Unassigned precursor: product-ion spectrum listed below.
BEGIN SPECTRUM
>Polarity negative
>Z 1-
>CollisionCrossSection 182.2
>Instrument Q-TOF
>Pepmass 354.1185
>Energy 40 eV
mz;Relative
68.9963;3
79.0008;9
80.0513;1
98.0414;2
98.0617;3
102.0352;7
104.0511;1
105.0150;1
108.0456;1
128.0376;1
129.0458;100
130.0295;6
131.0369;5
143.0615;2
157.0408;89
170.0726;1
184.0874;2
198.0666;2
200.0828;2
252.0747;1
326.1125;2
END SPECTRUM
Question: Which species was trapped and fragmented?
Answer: [M-H]-
Question: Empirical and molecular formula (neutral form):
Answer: C15H16F3N5O2
Question: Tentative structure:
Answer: CC1C(C(F)(F)F)OCCN1C(=O)Cc1ccc(-n2cnnn2)cc1
Question: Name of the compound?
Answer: rac-1-[(2R,3R)-3-methyl-2-(trifluoromethyl)morpholin-4-yl]-2-[4-(1H-1,2,3,4-tetrazol-1-yl)phenyl]ethan-1-one
